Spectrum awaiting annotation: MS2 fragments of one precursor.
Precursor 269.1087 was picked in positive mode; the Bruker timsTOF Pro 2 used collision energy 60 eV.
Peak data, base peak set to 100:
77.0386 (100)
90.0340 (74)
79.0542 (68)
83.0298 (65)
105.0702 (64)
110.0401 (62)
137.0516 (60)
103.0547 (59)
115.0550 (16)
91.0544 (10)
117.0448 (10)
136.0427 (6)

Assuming [M+H]+, what neutral mass results? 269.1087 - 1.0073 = 268.1014 Da.
Formula: C16H13FN2O, +0.9 ppm, RDBE 11 (one of 24 candidates at 10 ppm).
Which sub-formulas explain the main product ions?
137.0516 C7H6FN2+, loss of C9H8O
110.0401 C6H5FN+, loss of C10H9NO
105.0702 C8H9+, loss of C8H5FN2O
103.0547 C8H7+, loss of C8H7FN2O
90.0340 C6H4N+, loss of C10H10FNO
79.0542 C6H7+, loss of C10H7FN2O
77.0386 C6H5+, loss of C10H9FN2O; phenyl
Substructure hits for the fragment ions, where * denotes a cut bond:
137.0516 *Nc1ccc(C#N)cc1F
110.0401 *Nc1ccc(*)cc1F
79.0542 *c1ccccc1*
77.0386 *c1ccccc1*
Result: 3-fluoro-4-{[(1R,2S)-2-hydroxy-2,3-dihydro-1H-inden-1-yl]amino}benzonitrile | C16H13FN2O | N#Cc1ccc(NC2c3ccccc3CC2O)c(F)c1
